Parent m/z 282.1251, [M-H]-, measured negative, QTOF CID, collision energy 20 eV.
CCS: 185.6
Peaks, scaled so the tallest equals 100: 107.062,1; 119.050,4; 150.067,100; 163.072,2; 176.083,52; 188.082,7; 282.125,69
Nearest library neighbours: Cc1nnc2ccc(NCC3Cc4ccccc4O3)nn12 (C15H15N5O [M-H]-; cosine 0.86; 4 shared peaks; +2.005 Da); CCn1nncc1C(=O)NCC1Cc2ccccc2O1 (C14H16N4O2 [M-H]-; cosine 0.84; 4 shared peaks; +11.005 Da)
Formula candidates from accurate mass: C16H17N3O2 (+1.1 ppm), C13H21ClF3N (+3.2 ppm), C11H17F4N3O (+5.7 ppm), C14H16F3N3 (+9.7 ppm); 22 CHNOPSFCl formulas within 10 ppm
Which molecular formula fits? C16H17N3O2
What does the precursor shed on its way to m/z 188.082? C6H6O
Substructures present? amide; benzene ring; pyrazole
Proposed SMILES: O=C(NCC1Cc2ccccc2O1)c1cc(C2CC2)[nH]n1
